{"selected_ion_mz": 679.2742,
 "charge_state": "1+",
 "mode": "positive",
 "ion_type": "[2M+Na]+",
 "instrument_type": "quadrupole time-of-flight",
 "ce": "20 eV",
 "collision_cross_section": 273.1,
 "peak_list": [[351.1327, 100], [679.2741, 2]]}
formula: C18H20N2O4
